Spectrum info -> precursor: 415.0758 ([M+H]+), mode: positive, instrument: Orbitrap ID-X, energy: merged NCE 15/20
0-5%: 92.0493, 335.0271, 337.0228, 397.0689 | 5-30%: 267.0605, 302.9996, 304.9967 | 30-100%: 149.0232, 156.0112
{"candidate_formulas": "C20H15FN2O5S (-0.1 ppm), C13H15N6O8P (-0.9 ppm), C12H10F3N10O2P (+1.8 ppm), C12H23Cl2F3N4S2 (-1.9 ppm); 144 CHNOPSFCl formulas within 5 ppm", "formula": "C20H15FN2O5S", "precursor_ion": "C20H16FN2O5S+", "name": "2-({4-[(4-fluoroanilino)sulfonyl]anilino}carbonyl)benzoic acid", "smiles": "O=C(O)c1ccccc1C(=O)Nc1ccc(S(=O)(=O)Nc2ccc(F)cc2)cc1"}
